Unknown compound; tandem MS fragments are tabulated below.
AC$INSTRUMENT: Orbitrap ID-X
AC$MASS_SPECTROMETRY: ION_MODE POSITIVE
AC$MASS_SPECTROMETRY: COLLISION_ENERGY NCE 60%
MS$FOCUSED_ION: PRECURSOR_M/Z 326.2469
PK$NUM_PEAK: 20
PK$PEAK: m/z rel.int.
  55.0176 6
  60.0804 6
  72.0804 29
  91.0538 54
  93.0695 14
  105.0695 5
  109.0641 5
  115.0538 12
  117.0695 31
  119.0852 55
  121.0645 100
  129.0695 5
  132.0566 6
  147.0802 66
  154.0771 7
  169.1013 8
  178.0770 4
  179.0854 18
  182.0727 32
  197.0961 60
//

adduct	[M+H]+
neutral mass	325.2406
diagnostic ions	91.0538 = benzyl/tropylium
formula	C22H31NO
rdbe	8
name	tolterodine
smiles	Cc1ccc(O)c(C(CCN(C(C)C)C(C)C)c2ccccc2)c1
